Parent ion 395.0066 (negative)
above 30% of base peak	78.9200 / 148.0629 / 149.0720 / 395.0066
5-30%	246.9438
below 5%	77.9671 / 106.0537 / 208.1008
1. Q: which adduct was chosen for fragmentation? [M-H]-
2. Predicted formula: C16H17BrN2O3S
3. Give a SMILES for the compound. c1(NS(=O)(=O)c2cc(Br)c(C)cc2C)ccc(NC(C)=O)cc1
4. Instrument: Bruker timsTOF Pro 2
5. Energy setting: 40 eV
6. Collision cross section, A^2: 183.8
